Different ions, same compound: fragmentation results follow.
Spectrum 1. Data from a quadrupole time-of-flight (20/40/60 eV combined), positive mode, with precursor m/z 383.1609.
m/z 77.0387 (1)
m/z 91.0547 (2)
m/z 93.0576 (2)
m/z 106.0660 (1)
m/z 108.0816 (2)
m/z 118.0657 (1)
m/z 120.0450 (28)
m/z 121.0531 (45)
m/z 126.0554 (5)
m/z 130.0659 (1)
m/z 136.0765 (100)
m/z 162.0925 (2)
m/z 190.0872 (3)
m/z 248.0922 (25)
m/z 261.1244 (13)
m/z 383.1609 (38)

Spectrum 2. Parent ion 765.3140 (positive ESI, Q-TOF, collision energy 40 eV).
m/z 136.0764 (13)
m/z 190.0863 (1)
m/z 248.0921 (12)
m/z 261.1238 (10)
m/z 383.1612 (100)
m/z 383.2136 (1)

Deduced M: 382.1536 from 383.1609 as [M+H]+, 382.1534 from 765.3140 as [2M+H]+.
1. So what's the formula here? C21H22N2O5
2. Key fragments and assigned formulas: from the [M+H]+ precursor, 261.1244 C14H17N2O3+, 248.0922 C13H14NO4+, 136.0765 C8H10NO+, 121.0531 C7H7NO+, 120.0450 C7H6NO+
3. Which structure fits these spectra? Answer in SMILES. COc1ccccc1N1CC(C(=O)N2CCOc3cc(O)ccc3C2)CC1=O
